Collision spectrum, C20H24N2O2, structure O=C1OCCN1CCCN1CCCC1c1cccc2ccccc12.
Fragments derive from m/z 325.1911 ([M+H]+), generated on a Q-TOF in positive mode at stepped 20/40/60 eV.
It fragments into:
# dominant, above 30% of base peak
128.0710 [C6H10NO2+] 165.0705 [C13H9+] 166.0779 [C13H10+] 181.1018 [C14H13+] 325.1916 [C20H25N2O2+]
# intermediate, 5-30%
100.0395 [C4H6NO2+] 141.0703 [C11H9+] 153.0701 [C12H9+]
# minor, below 5%
157.0979 [C7H13N2O2+] 179.0853 [C14H11+] 183.1128 [C9H15N2O2+]
